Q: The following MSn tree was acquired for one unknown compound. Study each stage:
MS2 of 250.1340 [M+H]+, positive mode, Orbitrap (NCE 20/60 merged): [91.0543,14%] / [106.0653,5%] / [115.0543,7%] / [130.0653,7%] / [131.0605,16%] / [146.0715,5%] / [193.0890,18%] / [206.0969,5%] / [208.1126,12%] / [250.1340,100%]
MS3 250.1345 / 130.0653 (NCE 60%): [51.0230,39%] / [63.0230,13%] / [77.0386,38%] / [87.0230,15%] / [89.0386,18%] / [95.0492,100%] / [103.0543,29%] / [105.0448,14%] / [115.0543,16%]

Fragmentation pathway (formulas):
C16H16N3+, minus C7H8N2 gives C9H8N+
Q: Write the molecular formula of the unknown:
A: C16H15N3
Q: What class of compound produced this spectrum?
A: Organoheterocyclic compounds > Benzazepines > Dibenzazepines
Q: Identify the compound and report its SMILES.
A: NC1=NCC2c3ccccc3Cc3ccccc3N12
Q: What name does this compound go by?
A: epinastine
